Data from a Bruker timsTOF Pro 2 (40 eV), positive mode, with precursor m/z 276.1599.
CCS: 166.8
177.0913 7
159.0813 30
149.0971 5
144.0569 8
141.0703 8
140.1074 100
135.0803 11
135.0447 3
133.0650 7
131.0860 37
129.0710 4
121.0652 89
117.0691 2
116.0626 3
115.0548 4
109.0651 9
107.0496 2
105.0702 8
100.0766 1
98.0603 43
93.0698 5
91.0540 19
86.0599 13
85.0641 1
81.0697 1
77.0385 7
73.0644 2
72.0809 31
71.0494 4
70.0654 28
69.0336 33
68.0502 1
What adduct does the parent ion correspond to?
[M+H-NH3]+
Molecular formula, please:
C16H24N2O3
Functional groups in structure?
amide; benzene ring
Translate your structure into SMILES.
c1cc(C)ccc1OCCCC(=O)NCC(C)(C)C(N)=O
